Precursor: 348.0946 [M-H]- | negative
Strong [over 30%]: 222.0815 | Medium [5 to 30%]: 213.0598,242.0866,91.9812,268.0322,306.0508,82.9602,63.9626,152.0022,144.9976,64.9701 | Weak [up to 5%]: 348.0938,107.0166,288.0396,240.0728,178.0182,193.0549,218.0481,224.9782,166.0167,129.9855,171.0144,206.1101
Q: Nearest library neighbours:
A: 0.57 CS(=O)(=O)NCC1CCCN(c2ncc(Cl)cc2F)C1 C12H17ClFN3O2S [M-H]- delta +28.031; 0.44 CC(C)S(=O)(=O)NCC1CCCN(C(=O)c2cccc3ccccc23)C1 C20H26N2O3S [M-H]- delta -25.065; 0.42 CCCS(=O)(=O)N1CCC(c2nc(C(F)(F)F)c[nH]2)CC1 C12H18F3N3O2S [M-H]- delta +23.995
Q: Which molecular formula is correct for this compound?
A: C14H21ClFN3O2S
Q: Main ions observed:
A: 306.0508 C11H14ClFN3O2S-, 268.0322 C11H11ClN3OS-, 242.0866 C11H14ClFN3-, 213.0598 C10H11ClFN2-, 144.9976 C5H3ClFN2-, 91.9812 CH2NO2S-, 64.9701 HO2S-, 63.9626 O2S-
Q: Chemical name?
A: N-{[1-(5-chloro-3-fluoropyridin-2-yl)piperidin-3-yl]methyl}propane-2-sulfonamide
Q: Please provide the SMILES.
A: CC(C)S(=O)(=O)NCC1CCCN(c2ncc(Cl)cc2F)C1
Q: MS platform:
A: Bruker timsTOF Pro 2
Q: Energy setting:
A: 40 eV
Q: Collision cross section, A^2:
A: 183.8
